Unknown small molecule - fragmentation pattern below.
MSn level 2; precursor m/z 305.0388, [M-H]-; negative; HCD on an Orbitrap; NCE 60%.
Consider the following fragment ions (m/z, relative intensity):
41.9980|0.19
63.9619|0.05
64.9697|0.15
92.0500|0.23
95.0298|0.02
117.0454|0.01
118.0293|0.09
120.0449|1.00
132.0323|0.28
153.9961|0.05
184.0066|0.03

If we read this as [M-H]-, the neutral should be 305.0388 + 1.0073 = 306.0461 Da.
Got 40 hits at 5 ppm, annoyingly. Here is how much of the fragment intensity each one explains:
C17H10N2O2S -0.7 ppm, 98%
C8H12FN6O2PS -1.1 ppm, 100%
C9H14N4O4S2 +1.4 ppm, 99%
C9H12ClFN6OS -1.7 ppm, 90%
C14H11FN2O3S -4.5 ppm, 100%
Fragment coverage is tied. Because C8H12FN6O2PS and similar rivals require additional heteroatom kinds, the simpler C14H11FN2O3S is chosen (-4.5 ppm; RDBE 10).
Annotated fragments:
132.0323 C7H4N2O-, loss of C7H6FO2S
120.0449 C7H6NO-, loss of C7H4FNO2S
92.0500 C6H6N-, loss of C8H4FNO3S
64.9697 HO2S-, loss of C14H9FN2O
41.9980 CNO-, loss of C13H10FNO2S; cyanate
Pieces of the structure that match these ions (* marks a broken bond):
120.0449 *C(=O)Nc1ccccc1*
92.0500 *Nc1ccccc1*
We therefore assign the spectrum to O=C1Nc2ccccc2S(=O)(=O)N1Cc1ccc(F)cc1, a compound of formula C14H11FN2O3S.
